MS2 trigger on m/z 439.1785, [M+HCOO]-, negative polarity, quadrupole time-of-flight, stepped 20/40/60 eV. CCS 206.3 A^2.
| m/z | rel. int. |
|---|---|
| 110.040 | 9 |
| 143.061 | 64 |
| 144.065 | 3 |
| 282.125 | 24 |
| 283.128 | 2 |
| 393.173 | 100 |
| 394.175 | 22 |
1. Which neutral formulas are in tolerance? C22H23FN4O2 (-0.5 ppm), C15H28F5N2O2P (-1.4 ppm), C11H27N10O2PS (+6.6 ppm), C12H26F4N6O2S (+7.3 ppm), C17H30O10 (-9.1 ppm); 99 CHNOPSFCl formulas within 10 ppm
2. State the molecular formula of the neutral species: C22H23FN4O2
3. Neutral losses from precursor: CH2O2 (formic acid from the adduct) to 393.173
4. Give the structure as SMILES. O=C(Cc1ccc(F)cn1)NC1CC(Cn2ccnc2-c2ccccc2)CC1O
